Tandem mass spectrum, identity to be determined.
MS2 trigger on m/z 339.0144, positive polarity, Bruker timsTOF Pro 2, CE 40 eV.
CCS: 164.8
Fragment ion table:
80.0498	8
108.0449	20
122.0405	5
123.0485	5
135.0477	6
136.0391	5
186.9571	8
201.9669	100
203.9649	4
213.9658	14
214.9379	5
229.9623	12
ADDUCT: [M+H]+
FORMULA: C14H12BrFN2O2
SMILES: CN(C(=O)c1cc(C2CC2)no1)c1ccc(Br)cc1F
